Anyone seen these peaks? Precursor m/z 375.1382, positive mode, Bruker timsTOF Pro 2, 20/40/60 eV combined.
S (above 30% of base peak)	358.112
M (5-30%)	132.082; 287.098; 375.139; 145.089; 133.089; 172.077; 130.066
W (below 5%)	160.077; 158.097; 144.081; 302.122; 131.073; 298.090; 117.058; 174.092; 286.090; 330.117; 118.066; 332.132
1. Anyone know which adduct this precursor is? [M+H]+
2. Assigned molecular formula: C19H22N2O4S
3. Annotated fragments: 358.112 C19H20NO4S+; 172.077 C11H10NO+; 145.089 C10H11N+; 133.089 C9H11N+; 132.082 C9H10N+
4. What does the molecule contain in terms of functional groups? amide; sulfone; aniline nitrogen; benzene ring
5. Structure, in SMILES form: CS(=O)(=O)c1cccc(OCCN2CCCc3c(C(N)=O)cccc32)c1
6. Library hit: 1-[2-(3-methanesulfonylphenoxy)ethyl]-1,2,3,4-tetrahydroquinoline-5-carboxamide
